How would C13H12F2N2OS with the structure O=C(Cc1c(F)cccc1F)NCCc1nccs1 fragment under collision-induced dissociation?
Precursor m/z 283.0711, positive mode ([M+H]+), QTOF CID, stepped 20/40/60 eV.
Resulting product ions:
mz,intensity,formula
100.022,9,C4H6NS+
112.022,100,C5H6NS+
114.018,5,
127.036,27,C7H5F2+
129.049,5,C5H9N2S+
172.058,7,C8H8F2NO+
283.072,16,C13H13F2N2OS+
CCS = 158.9
